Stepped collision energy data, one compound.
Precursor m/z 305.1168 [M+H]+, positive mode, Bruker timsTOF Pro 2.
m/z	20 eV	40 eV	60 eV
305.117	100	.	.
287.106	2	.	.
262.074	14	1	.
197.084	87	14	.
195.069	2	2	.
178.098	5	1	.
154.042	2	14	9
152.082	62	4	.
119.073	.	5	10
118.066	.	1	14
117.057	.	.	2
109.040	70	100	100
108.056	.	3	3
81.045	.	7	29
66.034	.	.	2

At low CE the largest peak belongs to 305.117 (C15H18ClN4O+); by high CE, 109.040 (C5H5N2O+) is largest.
{"fragments": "262.074 C13H13ClN3O+, 197.084 C10H14ClN2+, 154.042 C8H9ClN+, 152.082 C7H10N3O+, 119.073 C8H9N+, 118.066 C8H8N+, 109.040 C5H5N2O+, 81.045 C4H5N2+", "formula": "C15H17ClN4O", "smiles": "Cc1nc(C(=O)N2CCN(c3ccc(Cl)cc3)CC2)c[nH]1"}
